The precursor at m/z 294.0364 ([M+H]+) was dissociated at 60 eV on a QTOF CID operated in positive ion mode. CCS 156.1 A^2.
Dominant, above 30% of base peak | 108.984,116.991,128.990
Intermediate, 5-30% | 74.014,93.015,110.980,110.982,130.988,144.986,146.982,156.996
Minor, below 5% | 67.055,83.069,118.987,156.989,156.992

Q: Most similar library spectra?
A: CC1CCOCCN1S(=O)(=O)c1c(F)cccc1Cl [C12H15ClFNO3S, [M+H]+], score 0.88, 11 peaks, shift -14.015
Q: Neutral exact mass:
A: 293.0289
Q: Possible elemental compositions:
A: C9H7ClF3N5O (0.0 ppm), C11H13ClFNO3S (+0.9 ppm), C10H12ClNO7 (-3.8 ppm), C6H13F2N3O4S2 (-8.3 ppm), C8H12F4NO2PS (+9.8 ppm); 60 CHNOPSFCl formulas within 10 ppm
Q: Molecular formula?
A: C11H13ClFNO3S
Q: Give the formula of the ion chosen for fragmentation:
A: C11H14ClFNO3S+
Q: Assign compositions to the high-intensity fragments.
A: 128.990 C6H3ClF+, 108.984 C6H2Cl+, 93.015 C6H2F+
Q: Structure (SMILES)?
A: O=S(=O)(NCC1CCCO1)c1ccc(Cl)cc1F
